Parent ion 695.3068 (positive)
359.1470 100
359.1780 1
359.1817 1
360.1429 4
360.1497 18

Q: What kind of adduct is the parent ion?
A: [2M+Na]+
Q: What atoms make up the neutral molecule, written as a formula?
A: C19H20N4O2
Q: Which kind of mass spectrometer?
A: Bruker timsTOF Pro 2
Q: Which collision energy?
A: 20 eV
Q: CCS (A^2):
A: 278.9
